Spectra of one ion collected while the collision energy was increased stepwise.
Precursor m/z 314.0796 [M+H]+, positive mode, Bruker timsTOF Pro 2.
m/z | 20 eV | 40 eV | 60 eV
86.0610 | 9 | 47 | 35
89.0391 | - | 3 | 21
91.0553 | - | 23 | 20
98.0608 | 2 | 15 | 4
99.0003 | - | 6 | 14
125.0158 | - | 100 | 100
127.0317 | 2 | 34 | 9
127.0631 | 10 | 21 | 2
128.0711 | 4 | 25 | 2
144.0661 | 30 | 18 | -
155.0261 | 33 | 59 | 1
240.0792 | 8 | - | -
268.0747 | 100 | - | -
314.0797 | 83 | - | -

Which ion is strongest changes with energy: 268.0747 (C13H15ClNO3+) at the low end, 125.0158 (C7H6Cl+) at the high end.
Formula	C14H16ClNO5
Smiles	Cc1cc(OCC(=O)N2CCOC(C(=O)O)C2)ccc1Cl
